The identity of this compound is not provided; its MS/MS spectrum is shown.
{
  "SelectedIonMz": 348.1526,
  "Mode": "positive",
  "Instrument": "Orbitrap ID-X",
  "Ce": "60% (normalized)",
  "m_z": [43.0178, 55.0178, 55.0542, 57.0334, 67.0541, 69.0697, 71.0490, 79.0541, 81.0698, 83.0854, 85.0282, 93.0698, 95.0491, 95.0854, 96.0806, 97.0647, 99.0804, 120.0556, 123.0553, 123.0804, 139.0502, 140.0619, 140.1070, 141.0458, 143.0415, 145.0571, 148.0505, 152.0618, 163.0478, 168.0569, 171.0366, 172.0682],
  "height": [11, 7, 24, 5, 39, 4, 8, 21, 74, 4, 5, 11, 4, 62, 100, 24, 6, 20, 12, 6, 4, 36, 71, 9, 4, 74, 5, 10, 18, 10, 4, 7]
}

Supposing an [M+H]+ ion, M works out to 348.1526 - 1.0073 = 347.1453 Da.
31 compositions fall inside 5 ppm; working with C15H20F3N3O3 (-1.0 ppm; RDBE 6).
Fragment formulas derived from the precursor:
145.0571 C6H7F2N2+, loss of C9H14FNO3
140.1070 C8H14NO+, loss of C7H7F3N2O2
96.0806 C6H10N+, loss of C9H11F3N2O3
95.0854 C7H11+, loss of C8H10F3N3O3
81.0698 C6H9+, loss of C9H12F3N3O3
67.0541 C5H7+, loss of C10H14F3N3O3
55.0542 C4H7+, loss of C11H14F3N3O3
Proposed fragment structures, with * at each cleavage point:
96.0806 *CC1CCCN(*)C1
The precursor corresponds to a C15H20F3N3O3 species with structure Cn1cc(CC(=O)N2CCCC(CCC(=O)O)C2)c(C(F)(F)F)n1.
